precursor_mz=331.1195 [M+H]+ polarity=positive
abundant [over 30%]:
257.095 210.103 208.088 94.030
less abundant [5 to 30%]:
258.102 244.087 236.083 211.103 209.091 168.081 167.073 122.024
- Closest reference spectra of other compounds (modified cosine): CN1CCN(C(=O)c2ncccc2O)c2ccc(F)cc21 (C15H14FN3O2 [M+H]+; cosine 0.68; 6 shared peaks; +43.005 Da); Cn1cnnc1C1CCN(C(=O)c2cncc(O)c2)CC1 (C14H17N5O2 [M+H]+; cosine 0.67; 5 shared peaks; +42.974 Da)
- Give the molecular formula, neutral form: C19H14N4O2
- Top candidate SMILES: c1(C(=O)Nc2nc3ccccc3n2-c2ccccc2)cc[nH]c(=O)c1
- Instrument: Bruker timsTOF Pro 2
- Which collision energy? 60 eV
- Collision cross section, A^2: 178.6
